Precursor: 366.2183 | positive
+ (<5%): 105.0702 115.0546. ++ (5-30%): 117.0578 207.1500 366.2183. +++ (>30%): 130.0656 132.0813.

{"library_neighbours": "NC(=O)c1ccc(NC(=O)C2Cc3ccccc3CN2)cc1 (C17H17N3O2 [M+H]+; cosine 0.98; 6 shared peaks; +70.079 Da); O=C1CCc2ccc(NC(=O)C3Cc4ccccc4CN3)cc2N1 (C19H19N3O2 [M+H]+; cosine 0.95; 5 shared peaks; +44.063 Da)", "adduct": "[M+H]+", "candidate_formulas": "C17H30F3N3S (-0.6 ppm), C22H27N3O2 (+1.9 ppm), C16H32ClN3O4 (+7.9 ppm); 35 CHNOPSFCl formulas within 10 ppm", "formula": "C22H27N3O2", "precursor_ion": "C22H28N3O2+", "fragments": "207.1500 C12H19N2O+, 132.0813 C9H10N+, 130.0656 C9H8N+", "rdbe": "11", "smiles": "Cc1ccc(NC(=O)C2Cc3ccccc3CN2)cc1NC(=O)C(C)(C)C", "name": "N-[3-(2,2-dimethylpropanamido)-4-methylphenyl]-1,2,3,4-tetrahydroisoquinoline-3-carboxamide", "instrument": "Bruker timsTOF Pro 2", "collision_energy": "20/40/60 eV combined", "ccs": "189.3"}
